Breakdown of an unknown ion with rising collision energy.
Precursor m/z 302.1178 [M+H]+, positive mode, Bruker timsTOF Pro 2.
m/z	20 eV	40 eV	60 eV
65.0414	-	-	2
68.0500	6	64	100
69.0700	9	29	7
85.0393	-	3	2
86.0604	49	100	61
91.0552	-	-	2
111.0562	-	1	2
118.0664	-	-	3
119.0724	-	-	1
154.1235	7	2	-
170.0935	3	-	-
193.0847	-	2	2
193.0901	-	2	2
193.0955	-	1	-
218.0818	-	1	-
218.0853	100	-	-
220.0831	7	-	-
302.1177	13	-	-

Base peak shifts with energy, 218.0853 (C9H16NO3S+) first, then 68.0500 (C4H6N+) at the top of the ramp.
{"formula": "C12H19N3O4S", "smiles": "Cc1noc(C2CC(O)CN2S(=O)(=O)CC2CCC2)n1"}
